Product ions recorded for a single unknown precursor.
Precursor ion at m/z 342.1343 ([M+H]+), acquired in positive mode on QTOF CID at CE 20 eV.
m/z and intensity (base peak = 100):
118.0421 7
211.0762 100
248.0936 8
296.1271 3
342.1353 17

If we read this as [M+H]+, the neutral should be 342.1343 - 1.0073 = 341.1270 Da.
Taking C19H19NO5 from the 59 candidates at 10 ppm (+2.1 ppm error, RDBE 11).
Diagnostic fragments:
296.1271 C18H18NO3+, loss of formic acid (or H2O + CO) (CH2O2)
248.0936 C13H14NO4+, loss of C6H6O
211.0762 C14H11O2+, loss of C5H9NO3
118.0421 C8H6O+, loss of C11H14NO4
Parts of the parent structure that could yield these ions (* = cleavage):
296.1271 *C1CN(C(=O)c2ccc(COc3ccccc3)cc2)CCO1
248.0936 *Cc1ccc(C(=O)N2CCOC(C(=O)O)C2)cc1
211.0762 *C(=O)c1ccc(COc2ccccc2)cc1
118.0421 *Cc1ccc(C(*)=O)cc1
The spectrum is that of 4-[4-(phenoxymethyl)benzoyl]morpholine-2-carboxylic acid, C19H19NO5, SMILES O=C(O)C1CN(C(=O)c2ccc(COc3ccccc3)cc2)CCO1.
